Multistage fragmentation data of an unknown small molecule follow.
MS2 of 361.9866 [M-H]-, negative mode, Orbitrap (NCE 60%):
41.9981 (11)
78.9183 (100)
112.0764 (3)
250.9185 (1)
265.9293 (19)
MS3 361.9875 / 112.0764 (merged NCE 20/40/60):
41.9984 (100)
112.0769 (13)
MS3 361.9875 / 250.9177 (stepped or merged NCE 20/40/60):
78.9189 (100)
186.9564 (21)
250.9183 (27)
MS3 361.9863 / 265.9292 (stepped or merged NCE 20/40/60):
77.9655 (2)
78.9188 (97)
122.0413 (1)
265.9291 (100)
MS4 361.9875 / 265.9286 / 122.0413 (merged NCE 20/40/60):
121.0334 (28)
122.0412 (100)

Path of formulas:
C13H14BrFNO3S-, minus C7H4BrFO2S gives C6H10NO-
C13H14BrFNO3S-, minus C6H8O gives C7H6BrFNO2S-
Formula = C13H15BrFNO3S
Smiles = Cc1cc(S(=O)(=O)NC(=O)C2CC2(C)C)cc(Br)c1F
